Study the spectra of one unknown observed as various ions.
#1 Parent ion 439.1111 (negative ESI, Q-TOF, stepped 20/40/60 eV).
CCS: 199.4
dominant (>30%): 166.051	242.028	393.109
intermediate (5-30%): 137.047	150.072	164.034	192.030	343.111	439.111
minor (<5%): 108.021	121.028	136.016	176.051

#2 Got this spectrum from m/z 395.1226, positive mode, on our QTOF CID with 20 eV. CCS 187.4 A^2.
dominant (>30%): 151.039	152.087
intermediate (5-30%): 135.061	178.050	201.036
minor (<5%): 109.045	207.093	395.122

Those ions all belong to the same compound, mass 394.1129 from 439.1111 as [M+HCOO]-; 394.1153 from 395.1226 as [M+H]+.
{"formula": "C19H17F3N2O4", "fragments": "from the [M+H]+ precursor, 201.036 C9H7F2O3+; 178.050 C9H8NO3+; 152.087 C9H11FN+; 151.039 C8H7O3+; 135.061 C9H8F+", "smiles": "c1(CNC(=O)NC2CC2c2cccc(F)c2)cc2c(cc1OC(F)F)OCO2", "name": "1-{[6-(difluoromethoxy)-1,3-dioxaindan-5-yl]methyl}-3-[(1R,2S)-2-(3-fluorophenyl)cyclopropyl]urea"}
